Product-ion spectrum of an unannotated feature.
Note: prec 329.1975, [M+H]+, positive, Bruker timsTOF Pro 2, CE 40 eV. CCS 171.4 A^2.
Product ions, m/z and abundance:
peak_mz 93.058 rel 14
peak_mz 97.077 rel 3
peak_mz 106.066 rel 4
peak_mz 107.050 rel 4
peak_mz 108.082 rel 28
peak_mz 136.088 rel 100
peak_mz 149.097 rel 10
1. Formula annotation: C18H24N4O2
2. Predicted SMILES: CCCOc1cccc(CC(=O)NC2CCc3nnn(C)c3C2)c1
